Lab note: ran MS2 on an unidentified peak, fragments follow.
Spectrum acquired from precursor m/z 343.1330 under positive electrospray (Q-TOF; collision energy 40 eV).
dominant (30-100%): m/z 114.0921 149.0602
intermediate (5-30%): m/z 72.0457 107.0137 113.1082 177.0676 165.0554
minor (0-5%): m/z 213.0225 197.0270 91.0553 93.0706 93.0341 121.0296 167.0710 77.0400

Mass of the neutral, [M+H]+ basis: 343.1330 - 1.0073 = 342.1257 Da
Elemental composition C15H22N2O5S (+2.3 ppm, RDBE 6), picked from 74 formulas within 10 ppm.
Consistent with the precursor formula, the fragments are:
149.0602 C9H9O2+, loss of C6H14N2O3S
114.0921 C6H12NO+, loss of C9H11NO4S
113.1082 C6H13N2+, loss of C9H10O5S
107.0137 C6H3O2+, loss of C9H20N2O3S
72.0457 C3H6NO+, loss of C12H17NO4S
Structural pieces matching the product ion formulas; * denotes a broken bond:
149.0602 *c1ccc2c(c1)OCCCO2
114.0921 *CCCC(=O)N(C)C
72.0457 *C(=O)N(C)C
Result: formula C15H22N2O5S, SMILES CN(C)C(=O)CCCNS(=O)(=O)c1ccc2c(c1)OCCCO2
